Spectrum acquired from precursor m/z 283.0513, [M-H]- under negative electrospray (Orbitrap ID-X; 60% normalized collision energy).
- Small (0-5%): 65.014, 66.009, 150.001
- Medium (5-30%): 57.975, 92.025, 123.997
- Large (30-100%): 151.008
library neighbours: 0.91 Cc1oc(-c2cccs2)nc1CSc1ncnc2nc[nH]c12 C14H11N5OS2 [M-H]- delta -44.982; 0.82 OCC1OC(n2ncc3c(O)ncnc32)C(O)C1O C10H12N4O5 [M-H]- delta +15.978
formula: C10H12N4O4S
fragments: 151.008 C5H3N4S-; 150.001 C5H2N4S-
neutral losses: C5H8O4 (an anhydropentose) to 151.008
class: Nucleosides, nucleotides, and analogues > Purine nucleosides
smiles: OCC1OC(n2cnc3c(=S)nc[nH]c32)C(O)C1O
